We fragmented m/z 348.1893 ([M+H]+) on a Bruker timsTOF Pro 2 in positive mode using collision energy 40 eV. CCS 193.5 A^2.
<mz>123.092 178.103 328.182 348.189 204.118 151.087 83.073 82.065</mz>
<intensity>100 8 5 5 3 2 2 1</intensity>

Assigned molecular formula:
C19H23F2N3O
SMILES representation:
Cc1cc(F)cc(C2(F)CCN(C(=O)C(C)c3c(C)n[nH]c3C)C2)c1
